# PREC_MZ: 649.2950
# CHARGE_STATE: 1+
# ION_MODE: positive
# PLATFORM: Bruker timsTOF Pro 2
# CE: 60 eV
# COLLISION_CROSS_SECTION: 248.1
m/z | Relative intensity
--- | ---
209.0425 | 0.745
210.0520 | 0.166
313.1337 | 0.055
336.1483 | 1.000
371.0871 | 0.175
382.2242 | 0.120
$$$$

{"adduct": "[2M+Na]+", "formula": "C16H19N5O2"}
